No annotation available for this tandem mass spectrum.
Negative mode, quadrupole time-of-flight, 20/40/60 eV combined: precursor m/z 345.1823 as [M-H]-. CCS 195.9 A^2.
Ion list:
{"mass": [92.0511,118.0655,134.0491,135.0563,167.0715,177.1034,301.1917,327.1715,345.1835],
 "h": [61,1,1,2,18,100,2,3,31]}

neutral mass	346.1893
precursor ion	C19H25N2O4-
fragments	327.1715 C19H23N2O3-, 177.1034 C10H13N2O-, 167.0715 C9H11O3-, 92.0511 C6H6N-
neutral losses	H2O (water) to 327.1715
formula	C19H26N2O4
rdbe	8
groups	carboxylic acid; amide; benzene ring
smiles	C(C)(C)NC(=O)c1ccc(NC(=O)CC2(C(=O)O)CCCCC2)cc1
